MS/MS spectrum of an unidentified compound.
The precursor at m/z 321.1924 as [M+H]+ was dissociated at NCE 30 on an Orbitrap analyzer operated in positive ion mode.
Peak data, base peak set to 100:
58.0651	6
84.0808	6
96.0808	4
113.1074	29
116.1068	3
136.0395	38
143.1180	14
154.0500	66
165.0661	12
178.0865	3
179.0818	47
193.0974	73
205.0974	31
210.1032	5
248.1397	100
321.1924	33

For [M+H]+ the neutral molecule weighs 321.1924 - 1.0073 = 320.1851.
Candidates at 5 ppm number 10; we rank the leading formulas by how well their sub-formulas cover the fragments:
C16H24N4O3 +0.9 ppm, 99%
C11H25ClN8O +3.6 ppm, 72%
C10H25N8O2P +4.1 ppm, 45%
C14H26F2N4S +1.6 ppm, 25%
C9H24N10OS -1.3 ppm, 14%
The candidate C16H24N4O3 wins on explained fragment intensity; error +0.9 ppm, RDBE 7.
Explained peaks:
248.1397 C13H18N3O2+, loss of C3H7NO
205.0974 C11H13N2O2+, loss of C5H12N2O
193.0974 C10H13N2O2+, loss of C6H12N2O
179.0818 C9H11N2O2+, loss of C7H14N2O
165.0661 C8H9N2O2+, loss of C8H16N2O
143.1180 C7H15N2O+, loss of C9H10N2O2
136.0395 C7H6NO2+, loss of C9H19N3O
113.1074 C6H13N2+, loss of C10H12N2O3
58.0651 C3H8N+, loss of C13H17N3O3
Answer: N-ethyl-2-[4-(1-methyl-2-oxo-1,2-dihydropyridine-3-carbonyl)-1,4-diazepan-1-yl]acetamide; C16H24N4O3; CCNC(=O)CN1CCCN(C(=O)c2cccn(C)c2=O)CC1
